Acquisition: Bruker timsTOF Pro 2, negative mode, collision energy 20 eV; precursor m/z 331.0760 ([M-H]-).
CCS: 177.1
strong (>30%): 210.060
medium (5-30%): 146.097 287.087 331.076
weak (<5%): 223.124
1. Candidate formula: C16H16N2O4S
2. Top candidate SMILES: CCc1ccc2c(c1)CCN2S(=O)(=O)c1cc(C(=O)O)ccn1
